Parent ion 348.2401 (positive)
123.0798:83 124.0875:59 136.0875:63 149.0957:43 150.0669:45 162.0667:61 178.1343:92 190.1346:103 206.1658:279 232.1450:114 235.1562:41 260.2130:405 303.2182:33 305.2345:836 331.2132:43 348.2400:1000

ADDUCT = [M+H]+
FORMULA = C18H29N5O2
NEUTRAL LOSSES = CHNO (isocyanic acid) to 305.2345
SMILES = CCCC(NC(N)=O)C(=O)Nc1cnc(N2CCCCC2C)c(C)c1
INSTRUMENT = Bruker timsTOF Pro 2
COLLISION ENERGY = 20/40/60 eV combined
CCS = 193.5
